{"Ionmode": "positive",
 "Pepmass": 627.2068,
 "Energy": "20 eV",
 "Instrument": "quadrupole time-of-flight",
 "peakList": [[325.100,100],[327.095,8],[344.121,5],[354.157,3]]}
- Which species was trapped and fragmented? [2M+Na]+
- Molecular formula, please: C16H18N2O2S
